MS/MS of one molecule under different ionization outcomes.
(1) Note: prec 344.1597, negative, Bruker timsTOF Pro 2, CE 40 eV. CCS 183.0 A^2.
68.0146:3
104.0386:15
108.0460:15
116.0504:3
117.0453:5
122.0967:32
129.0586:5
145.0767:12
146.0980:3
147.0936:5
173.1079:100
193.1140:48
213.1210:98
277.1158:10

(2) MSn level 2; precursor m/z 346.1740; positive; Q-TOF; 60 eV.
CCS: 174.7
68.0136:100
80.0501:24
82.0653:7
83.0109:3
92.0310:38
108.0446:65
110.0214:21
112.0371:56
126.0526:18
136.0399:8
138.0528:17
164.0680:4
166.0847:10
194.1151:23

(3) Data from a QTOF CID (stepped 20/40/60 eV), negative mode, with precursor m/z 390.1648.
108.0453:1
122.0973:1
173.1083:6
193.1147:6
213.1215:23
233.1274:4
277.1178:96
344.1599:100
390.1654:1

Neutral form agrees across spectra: 345.1670 from 344.1597 as [M-H]-; 345.1667 from 346.1740 as [M+H]+; 345.1666 from 390.1648 as [M+HCOO]-.
Molecular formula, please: C16H22F3N3O2
Interpreted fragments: from the [M+H]+ precursor, 194.1151 C9H15F3N+; 112.0371 C3H5F3N+; 108.0446 C6H6NO+; 92.0310 C3H4F2N+; 68.0136 C3H2NO+
Give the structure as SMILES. O=C(NCCC1CCN(CC(F)(F)F)CC1)c1conc1C1CC1
